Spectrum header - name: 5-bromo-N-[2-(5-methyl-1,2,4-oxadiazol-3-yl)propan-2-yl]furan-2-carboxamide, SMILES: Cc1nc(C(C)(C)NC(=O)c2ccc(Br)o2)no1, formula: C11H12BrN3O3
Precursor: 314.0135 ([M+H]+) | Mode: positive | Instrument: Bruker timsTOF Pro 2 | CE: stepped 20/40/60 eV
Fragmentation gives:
mass/charge & intensity & assignment \\
83.0610 & 8 & C4H7N2+ \\
116.9343 & 16 & C3H2Br+ \\
125.0710 & 24 & C6H9N2O+ \\
172.9237 & 100 & C5H2BrO2+ \\
189.9504 & 45 & C5H5BrNO2+ \\
229.9815 & 20 & C8H9BrNO2+ \\
314.0132 & 3 & C11H13BrN3O3+ \\
CCS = 161.2
